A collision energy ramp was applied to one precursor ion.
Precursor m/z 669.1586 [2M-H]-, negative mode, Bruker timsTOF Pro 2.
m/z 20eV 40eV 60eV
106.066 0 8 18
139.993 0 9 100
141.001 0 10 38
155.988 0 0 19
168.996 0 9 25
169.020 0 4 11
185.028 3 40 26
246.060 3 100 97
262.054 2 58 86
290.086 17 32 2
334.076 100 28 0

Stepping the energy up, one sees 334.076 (C16H16NO5S-) lose its lead to 139.993 (C6H4O2S-).
Question: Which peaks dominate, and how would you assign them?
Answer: 334.076 C16H16NO5S-; 290.086 C15H16NO3S-; 262.054 C13H12NO3S-; 246.060 C13H12NO2S-; 185.028 C8H9O3S-; 168.996 C7H5O3S-; 155.988 C6H4O3S-; 141.001 C6H5O2S-
Question: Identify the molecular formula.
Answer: C16H17NO5S
Question: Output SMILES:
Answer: CCOc1ccc(S(=O)(=O)Nc2ccc(C)cc2)cc1C(=O)O
